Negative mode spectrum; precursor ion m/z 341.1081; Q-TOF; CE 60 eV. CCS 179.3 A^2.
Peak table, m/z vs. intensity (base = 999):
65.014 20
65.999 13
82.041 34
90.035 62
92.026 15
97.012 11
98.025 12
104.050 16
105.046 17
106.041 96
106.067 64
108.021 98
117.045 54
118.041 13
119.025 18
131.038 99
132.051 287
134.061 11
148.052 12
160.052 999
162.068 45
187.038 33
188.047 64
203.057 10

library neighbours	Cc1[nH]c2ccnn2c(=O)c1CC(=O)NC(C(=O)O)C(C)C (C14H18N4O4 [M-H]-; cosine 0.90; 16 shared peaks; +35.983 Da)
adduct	[M-H]-
formula	C17H18N4O2S
precursor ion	C17H17N4O2S-
name	2-{5-methyl-7-oxo-4H,7H-pyrazolo[1,5-a]pyrimidin-6-yl}-N-(4,5,6,7-tetrahydro-1-benzothiophen-4-yl)acetamide
smiles	Cc1[nH]c2ccnn2c(=O)c1CC(=O)NC1CCCc2sccc21
